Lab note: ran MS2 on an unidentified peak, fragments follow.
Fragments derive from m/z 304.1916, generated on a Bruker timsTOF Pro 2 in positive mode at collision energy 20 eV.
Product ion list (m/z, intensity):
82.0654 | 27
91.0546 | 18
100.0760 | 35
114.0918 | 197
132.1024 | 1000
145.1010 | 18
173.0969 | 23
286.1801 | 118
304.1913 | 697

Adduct [M+H]+ -> M = 304.1916 - 1.0073 = 303.1843 Da
Searched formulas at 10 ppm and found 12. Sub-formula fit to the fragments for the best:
C18H25NO3 +2.9 ppm, 100%
C12H26N5O2P +6.3 ppm, 97%
C11H22FN7O2 +8.0 ppm, 99%
C18H25NO3 explains the most fragment signal, so it is taken as the formula (+2.9 ppm, 7 rings plus double bonds).
With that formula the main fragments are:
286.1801 C18H24NO2+, loss of water (H2O)
132.1024 C6H14NO2+, loss of C12H12O
114.0918 C6H12NO+, loss of C12H14O2
100.0760 C5H10NO+, loss of C13H16O2
Match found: C18H25NO3 / COC1CC(CO)N(C(=O)CC2CC(c3ccccc3)C2)C1
